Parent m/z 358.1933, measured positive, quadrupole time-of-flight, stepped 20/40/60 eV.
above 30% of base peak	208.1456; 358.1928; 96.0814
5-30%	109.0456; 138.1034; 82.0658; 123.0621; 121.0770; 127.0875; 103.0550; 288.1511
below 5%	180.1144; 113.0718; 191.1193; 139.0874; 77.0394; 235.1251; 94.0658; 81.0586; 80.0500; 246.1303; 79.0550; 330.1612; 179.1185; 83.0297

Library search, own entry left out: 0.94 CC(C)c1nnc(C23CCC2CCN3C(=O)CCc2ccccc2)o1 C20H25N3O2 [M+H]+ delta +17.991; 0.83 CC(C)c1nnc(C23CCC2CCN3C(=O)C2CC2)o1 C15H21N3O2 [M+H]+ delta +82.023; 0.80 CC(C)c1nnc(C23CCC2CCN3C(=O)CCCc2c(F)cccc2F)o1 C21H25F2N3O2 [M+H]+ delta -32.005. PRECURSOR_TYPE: [M+H]+. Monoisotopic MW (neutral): 357.1853. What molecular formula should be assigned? C20H24FN3O2. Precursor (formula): C20H25FN3O2+. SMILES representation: CC(C)c1nnc(C23CCC2CCN3C(=O)CCc2ccc(F)cc2)o1.
